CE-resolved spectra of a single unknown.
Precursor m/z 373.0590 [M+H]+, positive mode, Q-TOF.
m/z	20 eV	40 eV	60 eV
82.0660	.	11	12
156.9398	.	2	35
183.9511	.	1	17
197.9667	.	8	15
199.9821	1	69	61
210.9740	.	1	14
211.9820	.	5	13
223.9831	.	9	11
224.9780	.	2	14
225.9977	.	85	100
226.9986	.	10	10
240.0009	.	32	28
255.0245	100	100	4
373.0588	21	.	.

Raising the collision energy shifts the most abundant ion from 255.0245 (C9H12BrN4+) to 225.9977 (C8H9BrN3+).
For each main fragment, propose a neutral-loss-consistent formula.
255.0245 C9H12BrN4+, 240.0009 C8H9BrN4+, 225.9977 C8H9BrN3+, 224.9780 C7H6BrN4+, 223.9831 C8H7BrN3+, 211.9820 C7H7BrN3+, 199.9821 C6H7BrN3+, 197.9667 C6H5BrN3+
Candidate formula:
C13H15BrF2N6
Write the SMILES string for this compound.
c1(N2CCN(Cc3nccn3C(F)F)CC2)ncc(Br)cn1
